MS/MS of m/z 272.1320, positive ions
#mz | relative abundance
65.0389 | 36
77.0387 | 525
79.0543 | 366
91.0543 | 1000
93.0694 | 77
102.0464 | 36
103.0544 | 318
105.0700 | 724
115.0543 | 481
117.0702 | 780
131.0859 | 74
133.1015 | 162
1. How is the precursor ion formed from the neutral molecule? [M+H]+
2. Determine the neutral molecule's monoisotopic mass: 271.1242
3. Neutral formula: C13H21NO3S
4. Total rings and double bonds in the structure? 4
5. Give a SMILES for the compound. Cc1cc(C)c(C)c(S(=O)(=O)NCC(C)O)c1C
6. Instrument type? Bruker timsTOF Pro 2
7. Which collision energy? 60 eV
8. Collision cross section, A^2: 166.2
